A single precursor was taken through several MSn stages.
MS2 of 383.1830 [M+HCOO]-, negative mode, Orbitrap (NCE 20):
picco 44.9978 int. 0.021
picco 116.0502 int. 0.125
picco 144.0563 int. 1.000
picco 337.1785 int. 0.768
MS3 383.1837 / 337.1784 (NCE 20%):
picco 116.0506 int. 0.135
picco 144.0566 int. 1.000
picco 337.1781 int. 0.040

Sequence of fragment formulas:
C19H23N6O3-, minus CH2O2 gives C18H21N6O-
What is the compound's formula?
C18H22N6O
Annotated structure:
CC(C)c1cc(C(=O)NCCn2cc(-c3ccccc3)nn2)n(C)n1
